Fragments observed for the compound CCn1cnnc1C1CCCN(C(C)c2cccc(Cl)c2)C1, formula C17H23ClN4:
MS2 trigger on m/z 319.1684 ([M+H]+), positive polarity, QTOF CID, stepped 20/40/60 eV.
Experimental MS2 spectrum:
77.039 8
103.055 26
112.087 6
124.087 46
139.031 26
152.118 71
181.145 100
319.169 80
Ion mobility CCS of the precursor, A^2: 176.6
